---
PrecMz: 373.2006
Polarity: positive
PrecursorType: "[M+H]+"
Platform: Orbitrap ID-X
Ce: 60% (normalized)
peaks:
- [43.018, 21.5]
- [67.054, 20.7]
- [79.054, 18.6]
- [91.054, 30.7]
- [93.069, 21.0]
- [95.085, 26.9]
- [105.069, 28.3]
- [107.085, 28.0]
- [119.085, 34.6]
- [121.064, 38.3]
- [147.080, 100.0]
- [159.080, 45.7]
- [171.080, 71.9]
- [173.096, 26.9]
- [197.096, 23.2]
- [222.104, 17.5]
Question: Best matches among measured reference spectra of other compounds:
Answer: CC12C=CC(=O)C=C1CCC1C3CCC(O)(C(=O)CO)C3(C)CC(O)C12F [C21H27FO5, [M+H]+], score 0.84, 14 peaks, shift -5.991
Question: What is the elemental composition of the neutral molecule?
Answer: C22H28O5
Question: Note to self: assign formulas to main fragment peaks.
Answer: 171.080 C12H11O+; 159.080 C11H11O+; 147.080 C10H11O+; 121.064 C8H9O+; 119.085 C9H11+
Question: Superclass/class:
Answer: Hydroxysteroids
Question: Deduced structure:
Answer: CC1CC2C3CCC4=CC(=O)C=CC4(C)C3C(=O)CC2(C)C1(O)C(=O)CO
Question: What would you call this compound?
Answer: meprednisone
